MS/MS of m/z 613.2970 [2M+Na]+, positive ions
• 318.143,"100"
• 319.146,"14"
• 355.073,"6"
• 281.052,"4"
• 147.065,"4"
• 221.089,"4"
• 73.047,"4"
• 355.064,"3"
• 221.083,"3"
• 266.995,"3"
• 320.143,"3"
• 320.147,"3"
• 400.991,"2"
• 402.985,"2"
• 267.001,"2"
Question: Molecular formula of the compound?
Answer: C14H21N3O4
Question: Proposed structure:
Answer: O=C(CCc1nc(C)no1)N1CCCC(C(=O)OCC)C1
Question: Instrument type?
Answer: Bruker timsTOF Pro 2
Question: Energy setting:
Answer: 40 eV
Question: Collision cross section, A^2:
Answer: 229.7
